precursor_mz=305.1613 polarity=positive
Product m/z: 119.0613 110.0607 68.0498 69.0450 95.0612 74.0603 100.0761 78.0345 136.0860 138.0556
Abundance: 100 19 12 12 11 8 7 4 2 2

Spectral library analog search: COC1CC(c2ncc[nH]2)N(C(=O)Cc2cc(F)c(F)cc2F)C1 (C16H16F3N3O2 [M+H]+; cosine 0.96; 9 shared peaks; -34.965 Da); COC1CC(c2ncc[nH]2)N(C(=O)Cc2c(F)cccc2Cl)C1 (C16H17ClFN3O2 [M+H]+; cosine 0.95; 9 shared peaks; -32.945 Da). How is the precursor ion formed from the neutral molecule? [M+H]+. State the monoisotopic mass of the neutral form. 304.1535. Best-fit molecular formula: C15H20N4O3. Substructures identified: amide, methoxy, pyrrolidine, imidazole. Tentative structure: COC1CC(c2ncc[nH]2)N(C(=O)Cc2c(C)noc2C)C1. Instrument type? Bruker timsTOF Pro 2. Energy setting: 40 eV. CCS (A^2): 169.6.
